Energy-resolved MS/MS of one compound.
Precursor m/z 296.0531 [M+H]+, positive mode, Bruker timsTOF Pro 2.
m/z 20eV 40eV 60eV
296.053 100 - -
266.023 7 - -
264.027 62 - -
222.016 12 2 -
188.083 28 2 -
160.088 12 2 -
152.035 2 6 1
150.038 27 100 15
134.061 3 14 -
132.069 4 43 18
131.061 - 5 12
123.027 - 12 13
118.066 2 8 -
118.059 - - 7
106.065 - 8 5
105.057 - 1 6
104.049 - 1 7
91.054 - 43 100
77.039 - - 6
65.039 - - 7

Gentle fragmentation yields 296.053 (C12H14N3O2S2+) as the main ion, while stronger fragmentation makes 91.054 (C7H7+) the main ion.
fragments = 264.027 C11H10N3OS2+, 222.016 C9H8N3S2+, 91.054 C7H7+
formula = C12H13N3O2S2
smiles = COC(=O)CSc1nnc(Nc2cccc(C)c2)s1
